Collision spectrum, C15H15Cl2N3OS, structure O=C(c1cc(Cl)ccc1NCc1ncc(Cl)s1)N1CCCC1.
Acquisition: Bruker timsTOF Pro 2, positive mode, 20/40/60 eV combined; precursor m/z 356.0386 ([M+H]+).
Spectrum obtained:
```
* 356.0385[27] C15H16Cl2N3OS+
* 284.9653[100] C11H7Cl2N2OS+
* 166.0061[87] C8H5ClNO+
* 131.9675[55] C4H3ClNS+
* 119.9674[41] C3H3ClNS+
* 72.0809[34] C4H10N+
```
Ion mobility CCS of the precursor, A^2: 178.7
